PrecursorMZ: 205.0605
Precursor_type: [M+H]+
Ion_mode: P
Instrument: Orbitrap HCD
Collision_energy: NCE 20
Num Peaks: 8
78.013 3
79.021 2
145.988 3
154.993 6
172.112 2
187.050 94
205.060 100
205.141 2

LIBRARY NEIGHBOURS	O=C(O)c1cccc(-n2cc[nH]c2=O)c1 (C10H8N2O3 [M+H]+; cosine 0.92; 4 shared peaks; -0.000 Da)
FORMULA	C10H8N2O3
NAME	4-hydroxy-1-phenyl-1H-pyrazole-3-carboxylic acid
SMILES	O=C(O)c1nn(-c2ccccc2)cc1O
